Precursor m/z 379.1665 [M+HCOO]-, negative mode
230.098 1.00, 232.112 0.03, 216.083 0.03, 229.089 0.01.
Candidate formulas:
C21H22N2O2 (+0.5 ppm), C18H26ClF3 (+2.3 ppm), C9H25F2N6O3P (-3.2 ppm), C11H23FN8OS (-5.0 ppm), C18H26N2O2S (-9.6 ppm); 40 CHNOPSFCl formulas within 10 ppm
Top-ranked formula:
C21H22N2O2
Write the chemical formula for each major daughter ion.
232.112 C17H14N-; 230.098 C17H12N-
Total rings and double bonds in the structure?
12
Functional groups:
amide; alcohol; benzene ring; pyridine
Deduced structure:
Cc1nc2ccccc2c(-c2ccccc2)c1CC(=O)NC(C)CO
Which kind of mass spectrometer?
Bruker timsTOF Pro 2
Energy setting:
60 eV
Collision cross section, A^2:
195.5
